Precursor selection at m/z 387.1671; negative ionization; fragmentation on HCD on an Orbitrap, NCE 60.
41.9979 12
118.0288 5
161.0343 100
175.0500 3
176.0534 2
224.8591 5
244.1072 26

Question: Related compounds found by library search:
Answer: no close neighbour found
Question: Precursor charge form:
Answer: [M-H]-
Question: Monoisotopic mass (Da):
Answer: 388.1747
Question: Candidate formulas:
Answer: C19H24N4O5 (-0.8 ppm), C16H33FO5S2 (-2.5 ppm), C20H28N4S2 (-3.0 ppm), C15H31F2N2O3PS (-4.5 ppm); 48 CHNOPSFCl formulas within 5 ppm
Question: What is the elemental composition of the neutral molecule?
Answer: C19H24N4O5
Question: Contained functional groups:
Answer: ester; urea; benzene ring; piperidine; pyrimidine
Question: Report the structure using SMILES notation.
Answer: C(=O)(NC(C)C(=O)OCC)N1CCC(n2c(=O)[nH]c3ccccc3c2=O)CC1
